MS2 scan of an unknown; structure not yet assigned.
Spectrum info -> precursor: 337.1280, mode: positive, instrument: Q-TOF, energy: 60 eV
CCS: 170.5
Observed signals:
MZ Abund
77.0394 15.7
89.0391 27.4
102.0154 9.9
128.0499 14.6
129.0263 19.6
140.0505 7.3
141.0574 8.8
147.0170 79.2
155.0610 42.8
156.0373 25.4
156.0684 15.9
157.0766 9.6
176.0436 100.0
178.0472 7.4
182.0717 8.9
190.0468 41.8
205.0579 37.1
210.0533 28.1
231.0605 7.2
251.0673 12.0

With [M+H]+ as the ion type, we get M = 337.1280 - 1.0073 = 336.1207.
Entry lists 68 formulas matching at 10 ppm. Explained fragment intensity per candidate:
C11H13FN10O2 +0.1 ppm, 90%
C12H17N8O2P -1.4 ppm, 85%
C16H15F3N4O +2.8 ppm, 100%
C14H12N10O +3.5 ppm, 98%
C14H20N6S2 +4.9 ppm, 98%
Taking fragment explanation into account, C16H15F3N4O ranks highest (+2.8 ppm; RDBE 10).
Interpretation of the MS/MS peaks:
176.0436 C6H5F3N3+, loss of C10H11NO
156.0373 C6H4F2N3+, loss of C10H12FNO
147.0170 C5H2F3N2+, loss of C11H14N2O
129.0263 C5H3F2N2+, loss of C11H13FN2O
89.0391 C7H5+, loss of C9H11F3N4O
Fragments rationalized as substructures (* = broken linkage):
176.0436 *CNc1nccc(C(F)(F)F)n1
147.0170 *c1nccc(C(F)(F)F)n1
89.0391 *Cc1cccc(*)c1
Pretty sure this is N-cyclopropyl-3-({[4-(trifluoromethyl)pyrimidin-2-yl]amino}methyl)benzamide, C16H15F3N4O, SMILES c1cc(CNc2nccc(C(F)(F)F)n2)cc(C(=O)NC2CC2)c1.
